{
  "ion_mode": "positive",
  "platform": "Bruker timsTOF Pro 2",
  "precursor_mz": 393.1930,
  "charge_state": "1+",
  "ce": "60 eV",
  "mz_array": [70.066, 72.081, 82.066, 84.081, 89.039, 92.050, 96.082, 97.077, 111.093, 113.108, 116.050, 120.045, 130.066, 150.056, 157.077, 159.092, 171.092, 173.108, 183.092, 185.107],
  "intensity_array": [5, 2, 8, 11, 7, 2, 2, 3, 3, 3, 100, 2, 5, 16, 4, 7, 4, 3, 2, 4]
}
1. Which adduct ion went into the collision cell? [M+H]+
2. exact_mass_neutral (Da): 392.1848
3. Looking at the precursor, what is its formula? C22H25N4O3+
4. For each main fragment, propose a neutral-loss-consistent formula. 159.092 C10H11N2+, 150.056 C8H8NO2+, 116.050 C8H6N+, 84.081 C5H10N+, 82.066 C5H8N+
5. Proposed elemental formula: C22H24N4O3
6. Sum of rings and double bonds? 13
7. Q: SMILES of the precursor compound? N#Cc1ccc(CN2CCCN(CC(=O)Nc3ccc4c(c3)OCO4)CC2)cc1
